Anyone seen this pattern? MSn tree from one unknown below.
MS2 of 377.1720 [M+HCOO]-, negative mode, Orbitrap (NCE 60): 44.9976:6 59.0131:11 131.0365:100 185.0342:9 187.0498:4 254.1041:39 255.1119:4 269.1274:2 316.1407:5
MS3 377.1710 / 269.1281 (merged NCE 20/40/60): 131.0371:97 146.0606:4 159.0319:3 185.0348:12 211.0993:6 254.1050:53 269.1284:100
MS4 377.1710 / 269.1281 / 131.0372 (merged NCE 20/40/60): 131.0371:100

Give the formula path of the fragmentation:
C19H25N2O6-, minus C3H8O4 gives C16H17N2O2-, minus C8H12NO gives C8H5NO-
FORMULA: C18H24N2O4
SMILES: c12ccc(OC)cc1[nH]c(C(=O)NCC1(OCCO)CCCC1)c2
